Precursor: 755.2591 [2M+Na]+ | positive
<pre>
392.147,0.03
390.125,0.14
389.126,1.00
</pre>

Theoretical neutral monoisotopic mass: 366.1362. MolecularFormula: C16H22N4O4S. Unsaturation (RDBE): 8. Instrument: Bruker timsTOF Pro 2. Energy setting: 40 eV. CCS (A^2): 270.3.
